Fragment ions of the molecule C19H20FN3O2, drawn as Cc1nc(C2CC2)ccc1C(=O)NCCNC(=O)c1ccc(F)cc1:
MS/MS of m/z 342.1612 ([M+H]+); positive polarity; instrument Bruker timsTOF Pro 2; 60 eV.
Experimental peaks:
77.0392: 9; 79.0550: 9; 95.0296: 18 = C6H4F+
104.0498: 9 = C7H6N+; 105.0704: 21; 115.0549: 13
117.0580: 100; 123.0253: 29 = C7H4FO+; 130.0661: 16
131.0735: 20 = C9H9N+; 132.0815: 60; 160.0764: 14
